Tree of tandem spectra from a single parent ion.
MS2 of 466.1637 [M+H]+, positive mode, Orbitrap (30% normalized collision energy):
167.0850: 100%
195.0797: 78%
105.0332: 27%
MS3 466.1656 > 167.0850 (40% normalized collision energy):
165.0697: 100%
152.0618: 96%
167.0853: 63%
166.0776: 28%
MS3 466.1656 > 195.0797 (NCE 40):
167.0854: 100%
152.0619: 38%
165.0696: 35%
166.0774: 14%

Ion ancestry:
C29H24NO5+ -(C16H13NO5)-> C13H11+
C29H24NO5+ -(C15H13NO4)-> C14H11O+
Formula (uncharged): C29H23NO5
Report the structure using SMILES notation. O=C(OC(C(=O)c1ccccc1)c1ccccc1)c1cccc(N2C(=O)C3CC=CCC3C2=O)c1
Name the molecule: 2-oxo-1,2-diphenylethyl 3-(1,3-dioxo-1,3,3a,4,7,7a-hexahydro-2H-isoindol-2-yl)benzoate
